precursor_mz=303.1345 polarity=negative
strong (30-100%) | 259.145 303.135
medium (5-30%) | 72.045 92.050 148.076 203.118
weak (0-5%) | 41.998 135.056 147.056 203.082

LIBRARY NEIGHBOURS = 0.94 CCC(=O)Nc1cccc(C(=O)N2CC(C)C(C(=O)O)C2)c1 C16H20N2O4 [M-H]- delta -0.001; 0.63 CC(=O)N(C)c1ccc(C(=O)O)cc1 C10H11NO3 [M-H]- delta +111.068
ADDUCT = [M-H]-
FORMULA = C16H20N2O4
FRAGMENTS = 259.145 C15H19N2O2-; 203.118 C12H15N2O-; 148.076 C9H10NO-; 147.056 C8H7N2O-; 92.050 C6H6N-; 72.045 C3H6NO-; 41.998 CNO-
NEUTRAL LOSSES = CO2 (carbon dioxide) to 259.145
GROUPS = carboxylic acid; amide; benzene ring; piperidine
SMILES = CCC(=O)Nc1cccc(C(=O)N2CCCC(C(=O)O)C2)c1
NAME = 1-[3-(propionylamino)benzoyl]piperidine-3-carboxylic acid
INSTRUMENT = Orbitrap ID-X
COLLISION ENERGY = merged NCE 20/30/60
